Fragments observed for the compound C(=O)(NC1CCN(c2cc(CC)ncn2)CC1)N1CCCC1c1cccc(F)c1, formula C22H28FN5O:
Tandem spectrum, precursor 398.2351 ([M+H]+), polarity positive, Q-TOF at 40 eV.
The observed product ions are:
233.141 100 C12H17N4O+
149.077 8 C10H10F+
190.135 5
136.088 3
Collision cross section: 196.4
